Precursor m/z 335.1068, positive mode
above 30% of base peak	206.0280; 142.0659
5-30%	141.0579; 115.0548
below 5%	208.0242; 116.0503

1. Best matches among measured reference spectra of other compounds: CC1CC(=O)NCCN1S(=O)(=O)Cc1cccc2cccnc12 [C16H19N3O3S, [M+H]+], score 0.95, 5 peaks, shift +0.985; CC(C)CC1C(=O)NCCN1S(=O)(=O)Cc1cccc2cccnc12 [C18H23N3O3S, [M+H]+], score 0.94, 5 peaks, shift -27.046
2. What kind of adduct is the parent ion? [M+H]+
3. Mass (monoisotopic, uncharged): 334.0987
4. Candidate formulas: C16H18N2O4S (+2.4 ppm), C15H23ClO4S (-3.1 ppm), C9H12F6N6O (+5.5 ppm), C7H17F3N8S2 (+7.6 ppm); 89 CHNOPSFCl formulas within 10 ppm
5. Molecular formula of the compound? C16H18N2O4S
6. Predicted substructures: carboxylic acid; sulfonamide; benzene ring; pyridine; pyrrolidine
7. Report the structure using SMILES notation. CC1(C(=O)O)CCCN1S(=O)(=O)Cc1cccc2cccnc12
8. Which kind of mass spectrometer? Bruker timsTOF Pro 2
9. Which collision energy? 20/40/60 eV combined
10. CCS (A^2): 169.2
